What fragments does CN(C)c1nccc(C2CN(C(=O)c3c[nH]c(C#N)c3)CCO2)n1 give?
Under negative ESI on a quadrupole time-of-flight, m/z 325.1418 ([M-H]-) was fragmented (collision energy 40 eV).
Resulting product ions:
intense, 30-100%: [90.023 [C5H2N2-]; 91.030 [C5H3N2-]; 116.025 [C6H2N3-]; 118.017; 130.041 [C7H4N3-]; 160.051 [C8H6N3O-]; 325.142 [C16H17N6O2-]]
moderate, 5-30%: [146.035 [C7H4N3O-]; 164.083 [C8H10N3O-]; 174.067 [C9H8N3O-]; 177.115 [C9H13N4-]; 178.062 [C8H8N3O2-]]
CCS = 181.7
